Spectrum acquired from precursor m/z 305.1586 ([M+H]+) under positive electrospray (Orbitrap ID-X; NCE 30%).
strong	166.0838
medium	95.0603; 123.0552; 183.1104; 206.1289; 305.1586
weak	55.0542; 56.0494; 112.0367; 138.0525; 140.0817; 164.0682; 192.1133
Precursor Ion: C13H20F3N4O+
Formula: C13H19F3N4O
Rdbe: 5
Smiles: Cn1cc(CC(=O)NC2CCN(CC(F)(F)F)CC2)cn1
